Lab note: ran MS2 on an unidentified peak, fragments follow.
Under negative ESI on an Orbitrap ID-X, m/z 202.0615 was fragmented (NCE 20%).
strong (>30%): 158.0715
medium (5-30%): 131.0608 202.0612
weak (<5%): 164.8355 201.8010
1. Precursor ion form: [M-H]-
2. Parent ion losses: CO2 (carbon dioxide) to 158.0715
3. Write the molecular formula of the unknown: C10H9N3O2
4. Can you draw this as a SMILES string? O=C(O)CNc1ncnc2ccccc12
